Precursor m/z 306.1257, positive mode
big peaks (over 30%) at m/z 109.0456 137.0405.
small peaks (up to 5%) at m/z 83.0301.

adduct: [M+H]+
formula: C15H16FN3O3
fragments: 137.0405 C8H6FO+, 109.0456 C7H6F+
diagnostic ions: 109.0456 = fluorobenzyl
smiles: Cc1c(F)cccc1C(=O)N1CCC(c2n[nH]c(=O)o2)CC1
instrument: Bruker timsTOF Pro 2
collision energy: 40 eV
ccs: 172.7
